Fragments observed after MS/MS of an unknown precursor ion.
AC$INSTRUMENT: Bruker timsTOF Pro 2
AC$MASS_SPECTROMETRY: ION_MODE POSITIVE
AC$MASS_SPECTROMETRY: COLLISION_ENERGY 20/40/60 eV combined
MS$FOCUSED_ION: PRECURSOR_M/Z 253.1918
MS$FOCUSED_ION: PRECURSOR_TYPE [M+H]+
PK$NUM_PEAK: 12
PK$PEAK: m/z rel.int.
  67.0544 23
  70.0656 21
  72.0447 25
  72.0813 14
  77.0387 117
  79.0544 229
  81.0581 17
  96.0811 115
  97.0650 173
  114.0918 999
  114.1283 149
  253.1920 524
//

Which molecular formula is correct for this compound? C14H24N2O2
Title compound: 1-{7-oxabicyclo[2.2.1]heptan-2-yl}-3-[(1-propylcyclopropyl)methyl]urea
Enter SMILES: CCCC1(CNC(=O)NC2CC3CCC2O3)CC1
